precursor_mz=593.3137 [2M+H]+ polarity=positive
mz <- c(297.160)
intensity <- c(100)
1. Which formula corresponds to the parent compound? C18H20N2O2
2. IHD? 10
3. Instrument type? Bruker timsTOF Pro 2
4. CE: 20 eV
5. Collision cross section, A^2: 248.4
